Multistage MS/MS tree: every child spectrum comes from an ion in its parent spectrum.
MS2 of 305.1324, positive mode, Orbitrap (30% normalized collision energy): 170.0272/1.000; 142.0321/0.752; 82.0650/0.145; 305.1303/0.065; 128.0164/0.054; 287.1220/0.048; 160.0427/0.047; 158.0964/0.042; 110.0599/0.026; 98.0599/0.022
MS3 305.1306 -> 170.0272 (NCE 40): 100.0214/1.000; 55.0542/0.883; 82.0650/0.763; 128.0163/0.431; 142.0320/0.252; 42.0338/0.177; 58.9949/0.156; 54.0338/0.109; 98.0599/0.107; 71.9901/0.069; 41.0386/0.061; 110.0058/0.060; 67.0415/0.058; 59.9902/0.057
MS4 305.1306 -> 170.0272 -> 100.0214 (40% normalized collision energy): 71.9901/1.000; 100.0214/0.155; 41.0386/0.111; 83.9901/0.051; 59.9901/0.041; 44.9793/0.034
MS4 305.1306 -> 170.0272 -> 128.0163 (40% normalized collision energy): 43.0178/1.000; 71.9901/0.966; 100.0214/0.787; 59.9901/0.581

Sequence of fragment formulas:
C16H21N2O2S+ -(C9H13N)-> C7H8NO2S+ -(C3H2O2)-> C4H6NS+
C16H21N2O2S+ -(C9H13N)-> C7H8NO2S+ -(C2H2O)-> C5H6NOS+
- Ionization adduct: [M+H]+
- Empirical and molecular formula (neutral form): C16H20N2O2S
- What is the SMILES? CCc1cccc(C)c1NC(=O)CSc1nc(C)c(C)o1
